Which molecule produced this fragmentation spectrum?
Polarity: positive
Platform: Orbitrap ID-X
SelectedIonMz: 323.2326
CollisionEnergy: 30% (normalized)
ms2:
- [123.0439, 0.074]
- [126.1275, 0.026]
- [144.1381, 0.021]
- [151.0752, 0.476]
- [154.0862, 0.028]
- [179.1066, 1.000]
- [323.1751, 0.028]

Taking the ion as [M+H]+, the neutral mass is 323.2326 - 1.0073 = 322.2253 Da.
At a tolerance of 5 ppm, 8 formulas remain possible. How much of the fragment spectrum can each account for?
C18H30N2O3 -1.0 ppm, 100%
C13H31ClN6O +1.7 ppm, 64%
C12H31N6O2P +2.2 ppm, 3%
C11H30N8OS -3.1 ppm, 3%
Record: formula C18H30N2O3; mass accuracy -1.0 ppm; RDBE 5; chosen by fragment support.
Explaining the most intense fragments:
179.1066 C11H15O2+, loss of C7H16N2O
151.0752 C9H11O2+, loss of C9H20N2O
Fragment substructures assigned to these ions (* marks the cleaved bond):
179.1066 *Cc1ccc(OCC)c(OCC)c1
What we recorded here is N-(3,4-diethoxybenzyl)-N-[3-(4-morpholinyl)propyl]amine, with formula C18H30N2O3 and SMILES CCOc1ccc(CNCCCN2CCOCC2)cc1OCC.
